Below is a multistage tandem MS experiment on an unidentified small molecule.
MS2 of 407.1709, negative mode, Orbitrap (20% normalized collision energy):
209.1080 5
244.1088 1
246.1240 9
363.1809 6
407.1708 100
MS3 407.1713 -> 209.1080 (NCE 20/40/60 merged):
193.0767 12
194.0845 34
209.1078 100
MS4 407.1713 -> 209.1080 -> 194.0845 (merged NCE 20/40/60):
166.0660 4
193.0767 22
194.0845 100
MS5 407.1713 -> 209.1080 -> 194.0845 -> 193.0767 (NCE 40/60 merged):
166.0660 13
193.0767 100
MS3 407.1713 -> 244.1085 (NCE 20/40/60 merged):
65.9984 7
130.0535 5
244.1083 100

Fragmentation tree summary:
C22H23N4O4- -(C9H9NO2)-> C13H14N3O2-
1. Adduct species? [M-H]-
2. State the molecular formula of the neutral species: C22H24N4O4
3. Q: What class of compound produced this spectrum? Organoheterocyclic compounds > Pyridopyrimidines
4. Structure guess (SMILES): Cc1cc(C(C)Nc2ccccc2C(=O)O)c2nc(N3CCOCC3)cc(=O)n2c1
